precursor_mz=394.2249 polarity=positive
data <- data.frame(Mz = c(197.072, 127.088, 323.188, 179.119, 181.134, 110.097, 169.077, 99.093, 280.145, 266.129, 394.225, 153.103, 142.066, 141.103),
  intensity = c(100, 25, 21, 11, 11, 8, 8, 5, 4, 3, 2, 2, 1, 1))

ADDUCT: [M+H]+
NEUTRAL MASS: 393.2165
CANDIDATE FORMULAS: C11H30ClF2N9O2 (-0.7 ppm), C22H27N5O2 (+2.9 ppm), C17H33FN3O4P (-4.2 ppm), C14H31N7O4S (+4.6 ppm), C17H28ClN9 (+5.1 ppm); 46 CHNOPSFCl formulas within 10 ppm
FORMULA: C22H27N5O2
FRAGMENTS: 323.188 C19H23N4O+, 197.072 C12H9N2O+, 127.088 C6H11N2O+
SMILES: Cc1nc(-c2ccccc2)ncc1C(=O)NC1CCN(C2CCN(C)C2=O)CC1
INSTRUMENT: Bruker timsTOF Pro 2
COLLISION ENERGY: 40 eV
CCS: 205.0
